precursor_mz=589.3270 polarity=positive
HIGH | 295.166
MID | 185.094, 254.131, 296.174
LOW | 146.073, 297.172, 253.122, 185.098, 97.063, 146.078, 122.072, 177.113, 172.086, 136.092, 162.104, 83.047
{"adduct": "[2M+H]+", "neutral_mass": "294.1593", "formula": "C16H18N6", "precursor_ion": "C32H37N12+", "fragments": "295.166 C16H19N6+; 253.122 C13H13N6+; 185.094 C11H11N3+; 146.073 C8H8N3+", "smiles": "N#Cc1ccc(N2CCCC(c3nncn3C3CC3)C2)cn1", "name": "5-[3-(4-cyclopropyl-4H-1,2,4-triazol-3-yl)piperidin-1-yl]pyridine-2-carbonitrile", "instrument": "Bruker timsTOF Pro 2", "collision_energy": "60 eV", "ccs": "226.5"}
